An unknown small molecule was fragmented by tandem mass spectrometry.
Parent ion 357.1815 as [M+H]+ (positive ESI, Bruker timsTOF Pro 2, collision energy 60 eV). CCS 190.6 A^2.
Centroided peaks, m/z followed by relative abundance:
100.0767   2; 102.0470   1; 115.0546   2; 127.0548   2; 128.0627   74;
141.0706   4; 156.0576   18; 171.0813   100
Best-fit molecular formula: C20H24N2O4. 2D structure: COc1ccc2cc(CNC(=O)C3(O)CCCN(C(C)=O)C3)ccc2c1.
